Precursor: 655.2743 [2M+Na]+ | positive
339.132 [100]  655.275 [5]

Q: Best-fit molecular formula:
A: C17H20N2O4
Q: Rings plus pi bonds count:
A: 9
Q: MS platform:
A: Bruker timsTOF Pro 2
Q: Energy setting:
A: 20 eV
Q: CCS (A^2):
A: 240.4
